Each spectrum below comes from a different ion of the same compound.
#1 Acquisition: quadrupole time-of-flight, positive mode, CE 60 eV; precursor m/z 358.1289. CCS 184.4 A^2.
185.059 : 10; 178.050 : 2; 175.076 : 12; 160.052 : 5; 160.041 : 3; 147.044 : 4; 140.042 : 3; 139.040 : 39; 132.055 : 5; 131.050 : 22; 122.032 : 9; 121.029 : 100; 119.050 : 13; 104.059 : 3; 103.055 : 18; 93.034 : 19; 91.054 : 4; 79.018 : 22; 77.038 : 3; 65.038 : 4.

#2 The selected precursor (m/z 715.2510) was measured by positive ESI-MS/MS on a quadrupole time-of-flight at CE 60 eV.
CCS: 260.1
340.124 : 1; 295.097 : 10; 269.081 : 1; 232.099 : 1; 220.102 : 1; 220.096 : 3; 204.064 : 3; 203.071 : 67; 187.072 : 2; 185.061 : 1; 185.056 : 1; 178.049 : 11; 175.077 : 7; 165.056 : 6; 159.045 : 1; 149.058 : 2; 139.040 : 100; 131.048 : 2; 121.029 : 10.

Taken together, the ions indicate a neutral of 357.1216 from 358.1289 as [M+H]+; 357.1219 from 715.2510 as [2M+H]+.
Deduce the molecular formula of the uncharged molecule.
C19H19NO6
What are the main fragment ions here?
from the [2M+H]+ precursor, 295.097 C18H15O4+; 203.071 C12H11O3+; 178.049 C9H8NO3+; 139.040 C7H7O3+; 121.029 C7H5O2+
Predicted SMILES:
Cc1oc(CNC(=O)C2CC2c2ccc3c(c2)OCCO3)cc1C(=O)O
